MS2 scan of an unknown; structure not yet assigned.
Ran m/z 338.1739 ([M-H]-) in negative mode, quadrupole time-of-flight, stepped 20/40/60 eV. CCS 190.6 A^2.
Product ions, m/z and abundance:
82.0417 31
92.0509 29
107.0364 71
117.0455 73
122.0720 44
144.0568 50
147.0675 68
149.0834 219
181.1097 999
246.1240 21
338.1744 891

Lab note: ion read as [M-H]-, so M = 338.1739 + 1.0073 = 339.1812 Da.
33 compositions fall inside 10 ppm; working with C17H21N7O (+1.2 ppm; RDBE 11).
Working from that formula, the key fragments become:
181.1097 C8H13N4O-, loss of C9H7N3
149.0834 C7H9N4-, loss of C10H11N3O
147.0675 C7H7N4-, loss of C10H13N3O
117.0455 C7H5N2-, loss of C10H15N5O
107.0364 C4H3N4-, loss of C13H17N3O
Q: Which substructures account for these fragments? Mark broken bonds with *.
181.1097 *N1CC(OC)CC1c1nc(C)n[nH]1
149.0834 *C1CC(c2nc(C)n[nH]2)N(*)C1
147.0675 *C1CC(c2nc(C)n[nH]2)N(*)C1
Correct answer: COC1CC(c2nc(C)n[nH]2)N(Cc2cnn(-c3ccccc3)n2)C1 with formula C17H21N7O
Stereochemistry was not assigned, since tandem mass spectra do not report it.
